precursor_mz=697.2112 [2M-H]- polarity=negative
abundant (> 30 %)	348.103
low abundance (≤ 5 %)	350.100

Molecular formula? C16H19N3O4S. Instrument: Bruker timsTOF Pro 2. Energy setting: 20 eV. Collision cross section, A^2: 247.3.
